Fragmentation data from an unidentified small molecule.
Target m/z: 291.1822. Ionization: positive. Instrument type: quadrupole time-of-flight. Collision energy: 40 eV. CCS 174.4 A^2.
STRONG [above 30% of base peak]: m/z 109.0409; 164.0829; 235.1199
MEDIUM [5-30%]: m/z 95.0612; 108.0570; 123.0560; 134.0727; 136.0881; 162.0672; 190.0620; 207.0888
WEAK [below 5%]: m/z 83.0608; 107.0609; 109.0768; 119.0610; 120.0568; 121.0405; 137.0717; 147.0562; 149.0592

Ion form [M+H]+; neutral M computed as 291.1822 - 1.0073 = 290.1749.
Even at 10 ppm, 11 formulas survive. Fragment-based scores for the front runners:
C15H22N4O2 +2.2 ppm, 100%
C10H23ClN8 +5.2 ppm, 85%
C8H19FN10O +7.5 ppm, 57%
Highest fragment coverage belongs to C15H22N4O2, which deviates by +2.2 ppm and has RDBE 7.
With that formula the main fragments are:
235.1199 C11H15N4O2+, loss of butene (C4H8)
190.0620 C9H8N3O2+, loss of C6H15N
164.0829 C8H10N3O+, loss of C7H13NO
162.0672 C8H8N3O+, loss of C7H15NO
136.0881 C7H10N3+, loss of C8H13NO2
134.0727 C7H8N3+, loss of C8H15NO2
123.0560 C6H7N2O+, loss of C9H16N2O
Formula C15H22N4O2 - structure CCN(C(=O)c1oc(-c2cnn(C)c2)nc1C)C(C)(C)C.
